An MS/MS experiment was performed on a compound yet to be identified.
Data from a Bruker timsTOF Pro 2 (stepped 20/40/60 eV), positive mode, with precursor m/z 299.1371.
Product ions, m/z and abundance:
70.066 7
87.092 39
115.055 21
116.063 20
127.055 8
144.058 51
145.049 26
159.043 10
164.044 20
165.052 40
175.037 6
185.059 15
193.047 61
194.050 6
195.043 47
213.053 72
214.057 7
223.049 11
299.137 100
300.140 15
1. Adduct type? [M+H]+
2. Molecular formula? C15H17F3N2O
3. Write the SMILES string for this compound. NC1CCN(C(=O)C2CC2c2cccc(C(F)(F)F)c2)C1
4. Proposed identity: 1-{2-[3-(trifluoromethyl)phenyl]cyclopropanecarbonyl}pyrrolidin-3-amine
